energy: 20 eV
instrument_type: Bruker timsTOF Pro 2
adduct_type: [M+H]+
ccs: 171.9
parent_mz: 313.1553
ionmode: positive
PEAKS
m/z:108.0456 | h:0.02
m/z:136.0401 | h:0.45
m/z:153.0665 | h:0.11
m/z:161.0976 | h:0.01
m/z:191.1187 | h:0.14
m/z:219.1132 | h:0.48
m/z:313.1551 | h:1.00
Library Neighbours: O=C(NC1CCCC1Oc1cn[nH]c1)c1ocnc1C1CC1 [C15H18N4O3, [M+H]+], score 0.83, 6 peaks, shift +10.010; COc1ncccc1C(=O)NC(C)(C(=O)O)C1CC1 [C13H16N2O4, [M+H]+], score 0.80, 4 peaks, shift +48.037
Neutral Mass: 312.1474
Formula: C18H20N2O3
Fragments: 219.1132 C12H15N2O2+; 191.1187 C11H15N2O+; 153.0665 C7H9N2O2+; 136.0401 C7H6NO2+
Smiles: Cn1ccc(C(=O)NC2CCCC2Oc2ccccc2)cc1=O
